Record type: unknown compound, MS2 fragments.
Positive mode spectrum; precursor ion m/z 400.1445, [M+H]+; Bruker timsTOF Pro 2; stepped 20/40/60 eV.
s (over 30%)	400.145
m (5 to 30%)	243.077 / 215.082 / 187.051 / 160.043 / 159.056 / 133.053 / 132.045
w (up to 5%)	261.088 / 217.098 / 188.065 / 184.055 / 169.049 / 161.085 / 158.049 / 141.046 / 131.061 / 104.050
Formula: C19H21N5O3S
Groups: amide; benzene ring
Smiles: CCOc1ccc(-n2ccc(=O)c(C(=O)Nc3nnc(CC(C)C)s3)n2)cc1
